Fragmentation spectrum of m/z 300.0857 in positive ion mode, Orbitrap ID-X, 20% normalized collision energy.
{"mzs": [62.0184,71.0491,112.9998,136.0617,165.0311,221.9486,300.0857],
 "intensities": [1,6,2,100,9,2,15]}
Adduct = [M+H]+
Candidate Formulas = C10H14N5O4P (+0.3 ppm), C11H13F4NO4 (+1.2 ppm), C12H9F4N5 (-3.3 ppm), C8H15ClFN5O4 (-4.1 ppm); 20 CHNOPSFCl formulas within 5 ppm
Formula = C10H14N5O4P
Fragments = 165.0311 C5H10O4P+; 136.0617 C5H6N5+; 71.0491 C4H7O+
Class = Imidazopyrimidines / Purines and purine derivatives
Groups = imidazole; pyrimidine
Smiles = Nc1ncc2ncn(CC3(OCP(=O)(O)O)CC3)c2n1
Name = Besifovir
